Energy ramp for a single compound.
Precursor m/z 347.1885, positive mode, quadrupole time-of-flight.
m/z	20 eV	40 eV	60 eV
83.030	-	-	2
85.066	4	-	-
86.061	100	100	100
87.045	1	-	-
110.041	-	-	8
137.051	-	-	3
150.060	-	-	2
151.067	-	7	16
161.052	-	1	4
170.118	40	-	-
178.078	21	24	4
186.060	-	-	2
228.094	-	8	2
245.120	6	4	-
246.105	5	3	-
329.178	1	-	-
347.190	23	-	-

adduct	[M+H]+
fragments	178.078 C9H9FN3+; 170.118 C9H16NO2+; 86.061 C4H8NO+
formula	C18H23FN4O2
smiles	CC(C)(C)C(=O)NCCCC(=O)Nc1cc(F)ccc1-n1cccn1
